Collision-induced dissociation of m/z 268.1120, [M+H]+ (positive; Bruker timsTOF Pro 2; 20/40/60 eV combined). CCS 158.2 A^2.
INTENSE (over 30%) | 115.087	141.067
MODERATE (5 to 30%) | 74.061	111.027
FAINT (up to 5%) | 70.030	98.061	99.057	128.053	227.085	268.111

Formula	C12H17N3O2S
Rdbe	6
Groups	amide, urea, thiophene
Smiles	CC(=O)NC1CN(C(=O)NCCc2ccsc2)C1
